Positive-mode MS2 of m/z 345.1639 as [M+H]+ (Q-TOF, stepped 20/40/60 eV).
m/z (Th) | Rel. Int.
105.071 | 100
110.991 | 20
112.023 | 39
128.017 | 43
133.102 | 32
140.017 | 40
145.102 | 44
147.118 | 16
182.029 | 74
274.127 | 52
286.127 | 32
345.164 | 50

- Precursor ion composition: C19H25N2O2S+
- Any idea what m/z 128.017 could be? C5H6NOS+
- Top-ranked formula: C19H24N2O2S
- What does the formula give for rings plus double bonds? 9
- Anyone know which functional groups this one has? amide, benzene ring, thiophene
- 2D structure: c1(C)ccc(C(C)(C)CNC(=O)c2ccc(CNC(C)=O)s2)cc1
